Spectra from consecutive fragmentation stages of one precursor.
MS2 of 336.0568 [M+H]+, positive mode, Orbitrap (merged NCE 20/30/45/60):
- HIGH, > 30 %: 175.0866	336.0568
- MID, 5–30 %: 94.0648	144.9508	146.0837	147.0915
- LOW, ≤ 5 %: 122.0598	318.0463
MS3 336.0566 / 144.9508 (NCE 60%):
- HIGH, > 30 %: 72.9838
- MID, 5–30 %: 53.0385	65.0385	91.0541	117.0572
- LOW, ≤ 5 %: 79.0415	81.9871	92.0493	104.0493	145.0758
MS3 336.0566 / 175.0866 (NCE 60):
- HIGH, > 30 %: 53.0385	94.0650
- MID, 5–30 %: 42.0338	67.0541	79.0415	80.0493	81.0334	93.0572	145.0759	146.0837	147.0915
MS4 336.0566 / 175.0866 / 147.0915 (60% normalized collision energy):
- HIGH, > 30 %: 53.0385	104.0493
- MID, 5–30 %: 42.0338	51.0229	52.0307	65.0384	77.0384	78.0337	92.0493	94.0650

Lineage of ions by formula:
C15H15ClN3O2S+, minus C10H13N3O gives C5H2ClOS+
C15H15ClN3O2S+, minus C5H4ClNOS gives C10H11N2O+, minus CO gives C9H11N2+
Q: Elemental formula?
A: C15H14ClN3O2S
Q: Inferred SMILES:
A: c1(CCNC(=O)c2ccc(Cl)s2)nc(-c2ccco2)cn1C
